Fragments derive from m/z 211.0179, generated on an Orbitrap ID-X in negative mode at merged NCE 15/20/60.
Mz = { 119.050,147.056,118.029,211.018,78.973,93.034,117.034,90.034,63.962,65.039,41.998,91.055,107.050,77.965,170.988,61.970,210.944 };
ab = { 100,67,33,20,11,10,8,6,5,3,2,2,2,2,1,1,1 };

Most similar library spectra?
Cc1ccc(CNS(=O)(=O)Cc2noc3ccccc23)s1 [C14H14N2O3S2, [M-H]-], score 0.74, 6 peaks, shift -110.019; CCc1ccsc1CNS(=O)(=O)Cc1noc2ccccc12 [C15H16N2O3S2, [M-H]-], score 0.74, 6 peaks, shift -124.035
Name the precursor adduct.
[M-H]-
Formulas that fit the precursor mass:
C6H10FO5P (+0.9 ppm), C11H4F4 (+1.2 ppm), C8H8N2O3S (-1.8 ppm), C6H2F2N6O (-3.0 ppm), C5H6F2N2O5 (+3.3 ppm); 8 CHNOPSFCl formulas within 5 ppm
Based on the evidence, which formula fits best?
C8H8N2O3S
What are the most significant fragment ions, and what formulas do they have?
118.029 C7H4NO-, 117.034 C8H5O-, 78.973 HNO2S-
Identify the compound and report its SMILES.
o1nc(CS(N)(=O)=O)c2ccccc12
Name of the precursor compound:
zonisamide
